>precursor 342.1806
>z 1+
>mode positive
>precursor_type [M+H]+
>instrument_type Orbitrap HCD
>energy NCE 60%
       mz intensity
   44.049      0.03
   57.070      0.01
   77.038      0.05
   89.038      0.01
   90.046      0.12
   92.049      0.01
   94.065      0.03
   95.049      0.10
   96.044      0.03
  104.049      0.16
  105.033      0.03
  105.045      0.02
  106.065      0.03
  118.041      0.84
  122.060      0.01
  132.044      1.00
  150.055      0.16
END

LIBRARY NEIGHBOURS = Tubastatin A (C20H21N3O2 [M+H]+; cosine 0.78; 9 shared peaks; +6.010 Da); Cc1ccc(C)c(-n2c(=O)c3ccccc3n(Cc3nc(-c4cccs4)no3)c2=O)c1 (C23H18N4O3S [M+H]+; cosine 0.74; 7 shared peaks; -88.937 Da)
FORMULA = C19H23N3O3
FRAGMENTS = 150.055 C8H8NO2+, 132.044 C8H6NO+, 104.049 C7H6N+
CLASS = Benzenoids > Benzene and substituted derivatives > N-phenylureas
GROUPS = amide, urea, benzene ring
NAME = Nexturastat A
SMILES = CCCCN(Cc1ccc(C(=O)NO)cc1)C(=O)Nc1ccccc1
